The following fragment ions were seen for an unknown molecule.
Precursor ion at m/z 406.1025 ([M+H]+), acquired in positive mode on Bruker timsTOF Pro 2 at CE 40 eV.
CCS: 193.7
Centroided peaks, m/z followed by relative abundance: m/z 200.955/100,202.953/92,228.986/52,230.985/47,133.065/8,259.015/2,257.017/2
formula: C20H24BrNO3
smiles: CCOc1cc(CNC2c3ccccc3CC2O)cc(Br)c1OCC
